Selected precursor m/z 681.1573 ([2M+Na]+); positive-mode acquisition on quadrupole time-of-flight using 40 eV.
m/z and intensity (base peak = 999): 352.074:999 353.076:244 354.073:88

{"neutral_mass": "329.0834", "formula": "C16H15N3O3S", "precursor_ion": "C32H30N6NaO6S2+", "smiles": "Cc1cnc(C(NC(=O)c2cc(-c3ccco3)on2)C2CC2)s1"}
